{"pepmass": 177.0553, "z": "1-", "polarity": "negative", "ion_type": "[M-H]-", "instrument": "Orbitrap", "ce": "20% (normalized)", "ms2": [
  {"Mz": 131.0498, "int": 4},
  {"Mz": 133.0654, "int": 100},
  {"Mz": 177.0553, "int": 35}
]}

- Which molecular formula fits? C10H10O3
- Annotate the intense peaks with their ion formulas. 133.0654 C9H9O-; 131.0498 C9H7O-
- Sum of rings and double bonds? 6
- Report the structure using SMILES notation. O=C(O)C1CC1c1cccc(O)c1
